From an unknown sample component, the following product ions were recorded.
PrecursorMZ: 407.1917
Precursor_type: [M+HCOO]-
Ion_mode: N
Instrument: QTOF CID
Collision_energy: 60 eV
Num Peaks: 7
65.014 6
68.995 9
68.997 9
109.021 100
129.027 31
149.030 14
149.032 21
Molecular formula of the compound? C16H25F3N4O2
What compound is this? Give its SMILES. CC(C)CC(CNC(=O)c1cnn(CC(F)(F)F)c1)N1CCOCC1
